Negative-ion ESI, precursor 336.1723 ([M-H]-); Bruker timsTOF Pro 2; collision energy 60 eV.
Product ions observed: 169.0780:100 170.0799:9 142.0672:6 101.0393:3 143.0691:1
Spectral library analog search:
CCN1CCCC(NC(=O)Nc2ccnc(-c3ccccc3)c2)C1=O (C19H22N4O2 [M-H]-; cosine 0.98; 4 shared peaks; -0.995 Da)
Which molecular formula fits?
C20H23N3O2
What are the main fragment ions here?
169.0780 C11H9N2-
Rings/DBs:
11
Does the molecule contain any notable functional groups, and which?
amide; benzene ring; pyridine
Can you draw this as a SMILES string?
CC(=O)NC1(C(=O)Nc2ccc(-c3ccccc3)cn2)CCCCC1
